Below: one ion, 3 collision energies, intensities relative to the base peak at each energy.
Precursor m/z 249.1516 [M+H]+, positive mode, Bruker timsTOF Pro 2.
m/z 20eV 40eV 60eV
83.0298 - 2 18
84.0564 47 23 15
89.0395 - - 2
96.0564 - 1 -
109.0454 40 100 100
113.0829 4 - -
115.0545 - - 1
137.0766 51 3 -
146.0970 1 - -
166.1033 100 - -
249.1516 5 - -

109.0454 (C7H6F+) becomes the base peak at high energy, while 166.1033 (C10H13FN+) holds that role at low energy.
1. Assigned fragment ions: 166.1033 C10H13FN+, 137.0766 C9H10F+, 109.0454 C7H6F+, 84.0564 C3H6N3+
2. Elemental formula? C13H17FN4
3. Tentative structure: CC(Cc1ccccc1F)NCc1ncnn1C
4. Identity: [1-(2-fluorophenyl)propan-2-yl][(1-methyl-1H-1,2,4-triazol-5-yl)methyl]amine
